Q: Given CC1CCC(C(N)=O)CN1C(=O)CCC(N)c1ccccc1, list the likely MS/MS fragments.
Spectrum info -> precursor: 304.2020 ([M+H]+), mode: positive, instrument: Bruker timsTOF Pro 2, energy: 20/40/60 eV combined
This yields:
# SMALL PEAKS, <5%
81.070 [C6H9+] / 304.203 [C17H26N3O2+]
# MID-SIZE PEAKS, 5-30%
91.055 [C7H7+] / 114.092 [C6H12NO+] / 115.055 [C9H7+] / 270.149 [C17H20NO2+]
# BIG PEAKS, >30%
98.097 [C6H12N+] / 117.070 [C9H9+] / 126.092 [C7H12NO+] / 143.118 [C7H15N2O+] / 287.176 [C17H23N2O2+]
CCS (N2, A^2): 173.8
